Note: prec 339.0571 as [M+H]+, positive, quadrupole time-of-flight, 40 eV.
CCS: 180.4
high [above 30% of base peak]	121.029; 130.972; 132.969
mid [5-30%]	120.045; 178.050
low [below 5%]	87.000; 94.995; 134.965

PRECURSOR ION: C15H16ClN2O3S+
FRAGMENTS: 178.050 C9H8NO3+, 130.972 C5H4ClS+, 121.029 C7H5O2+, 120.045 C7H6NO+
FORMULA: C15H15ClN2O3S
GROUPS: amide, benzene ring, thiophene, aryl chloride
SMILES: CN(Cc1ccc(Cl)s1)C(=O)c1ccc(OCC(N)=O)cc1
NAME: 4-(carbamoylmethoxy)-N-[(5-chlorothiophen-2-yl)methyl]-N-methylbenzamide
